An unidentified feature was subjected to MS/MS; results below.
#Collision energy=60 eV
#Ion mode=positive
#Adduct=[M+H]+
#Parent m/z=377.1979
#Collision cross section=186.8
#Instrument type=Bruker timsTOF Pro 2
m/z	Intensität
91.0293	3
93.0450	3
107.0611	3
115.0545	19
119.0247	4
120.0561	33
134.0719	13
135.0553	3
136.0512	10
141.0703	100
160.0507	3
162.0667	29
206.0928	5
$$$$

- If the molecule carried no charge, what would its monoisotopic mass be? 376.1899
- Proposed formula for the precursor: C22H25N4O2+
- Annotated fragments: 206.0928 C10H12N3O2+; 162.0667 C8H8N3O+; 141.0703 C11H9+; 136.0512 C6H6N3O+; 135.0553 C7H7N2O+; 134.0719 C7H8N3+; 120.0561 C6H6N3+; 119.0247 C6H3N2O+
- Which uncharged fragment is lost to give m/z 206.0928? C12H13N
- Which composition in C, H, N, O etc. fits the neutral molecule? C22H24N4O2
- 2D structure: CN(Cc1cccc2ccccc12)C(=O)Nc1cccnc1N1CCOCC1
